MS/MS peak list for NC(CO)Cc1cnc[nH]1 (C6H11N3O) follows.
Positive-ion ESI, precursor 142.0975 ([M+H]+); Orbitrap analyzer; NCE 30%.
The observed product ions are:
44.0495 / 72 = C2H6N+, 60.0443 / 60 = C2H6NO+, 81.0446 / 1000 = C4H5N2+, 83.0603 / 106 = C4H7N2+, 95.0603 / 286 = C5H7N2+, 124.0870 / 329 = C6H10N3+, 125.0710 / 99 = C6H9N2O+, 142.0977 / 47 = C6H12N3O+
